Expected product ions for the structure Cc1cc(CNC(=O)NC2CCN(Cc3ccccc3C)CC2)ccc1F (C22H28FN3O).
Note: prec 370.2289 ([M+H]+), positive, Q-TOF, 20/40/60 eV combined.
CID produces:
370.230  100 (C22H29FN3O+)
105.071  90
205.171  16
188.144  13
231.150  11 (C14H19N2O+)
77.040  6
79.056  5
103.055  5
123.061  3 (C8H8F+)
